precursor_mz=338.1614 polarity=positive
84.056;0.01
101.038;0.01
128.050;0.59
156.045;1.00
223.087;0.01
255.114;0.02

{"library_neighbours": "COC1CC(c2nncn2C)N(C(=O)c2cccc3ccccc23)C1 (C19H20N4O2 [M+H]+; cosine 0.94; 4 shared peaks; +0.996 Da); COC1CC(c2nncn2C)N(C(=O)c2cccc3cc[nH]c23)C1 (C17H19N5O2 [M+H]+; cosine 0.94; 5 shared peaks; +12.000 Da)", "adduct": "[M+H]+", "formula": "C18H19N5O2", "rdbe": "12", "smiles": "COC1CC(c2nncn2C)N(C(=O)c2cncc3ccccc23)C1", "instrument": "Bruker timsTOF Pro 2", "collision_energy": "40 eV", "ccs": "181.2"}
